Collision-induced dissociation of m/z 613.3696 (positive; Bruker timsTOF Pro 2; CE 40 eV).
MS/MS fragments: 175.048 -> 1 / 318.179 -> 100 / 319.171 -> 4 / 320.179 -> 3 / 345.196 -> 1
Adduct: [2M+Na]+
Formula: C15H25N3O3
Fragments: 318.179 C15H25N3NaO3+
Rdbe: 5
Groups: urea
Smiles: Cc1nc(CNC(=O)NC2CC(C)(C)OC2(C)C)oc1C
Name: 3-[(4,5-dimethyl-1,3-oxazol-2-yl)methyl]-1-(2,2,5,5-tetramethyloxolan-3-yl)urea
